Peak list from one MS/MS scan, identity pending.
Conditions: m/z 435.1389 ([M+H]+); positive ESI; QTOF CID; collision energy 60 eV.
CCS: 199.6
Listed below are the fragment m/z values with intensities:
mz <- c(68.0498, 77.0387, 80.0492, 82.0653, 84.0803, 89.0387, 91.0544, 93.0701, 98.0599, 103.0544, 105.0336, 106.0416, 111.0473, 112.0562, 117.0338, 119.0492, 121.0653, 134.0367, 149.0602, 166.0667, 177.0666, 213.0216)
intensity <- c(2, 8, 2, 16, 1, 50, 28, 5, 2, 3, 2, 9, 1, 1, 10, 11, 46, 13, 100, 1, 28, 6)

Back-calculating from [M+H]+, 435.1389 - 1.0073 yields a neutral mass of 434.1316 Da.
Taking C21H23FN2O5S from the 251 candidates at 10 ppm (+1.0 ppm error, RDBE 11).
Can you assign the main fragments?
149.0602 C9H9O2+, loss of C12H15FN2O3S
134.0367 C8H6O2+, loss of C13H18FN2O3S
121.0653 C8H9O+, loss of C13H15FN2O4S
119.0492 C8H7O+, loss of C13H17FN2O4S
117.0338 C8H5O+, loss of C13H19FN2O4S
106.0416 C7H6O+, loss of C14H18FN2O4S
91.0544 C7H7+, loss of C14H17FN2O5S; benzyl/tropylium
89.0387 C7H5+, loss of C14H19FN2O5S
82.0653 C5H8N+, loss of C16H16FNO5S
The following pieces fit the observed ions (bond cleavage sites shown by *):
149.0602 *c1ccc(CC(=O)OC)cc1
134.0367 *OC(=O)Cc1ccc(*)cc1
121.0653 *C(=O)Cc1ccc(*)cc1
119.0492 *C(=O)Cc1ccc(*)cc1
We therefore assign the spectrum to COC(=O)Cc1ccc(S(=O)(=O)N2CCC(C(=O)Nc3ccc(F)cc3)CC2)cc1, a compound of formula C21H23FN2O5S.
